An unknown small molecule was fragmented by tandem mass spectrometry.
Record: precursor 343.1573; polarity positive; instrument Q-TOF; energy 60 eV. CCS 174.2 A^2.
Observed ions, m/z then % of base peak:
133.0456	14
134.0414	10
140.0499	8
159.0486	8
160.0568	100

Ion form [M+H]+; neutral M computed as 343.1573 - 1.0073 = 342.1500.
Elemental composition C18H19FN4O2 (+2.4 ppm, RDBE 11), picked from 55 formulas within 10 ppm.
Peak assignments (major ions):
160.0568 C10H7FN+, loss of C8H13N3O2
159.0486 C10H6FN+, loss of C8H14N3O2
140.0499 C10H6N+, loss of C8H14FN3O2
Substructures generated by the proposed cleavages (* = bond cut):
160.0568 *Cc1ccc(F)c2cccnc12
159.0486 *Cc1ccc(F)c2cccnc12
140.0499 *Cc1ccc(*)c2cccnc12
Record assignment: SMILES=Cc1noc(C2CCC(CNCc3ccc(F)c4cccnc34)O2)n1; formula=C18H19FN4O2
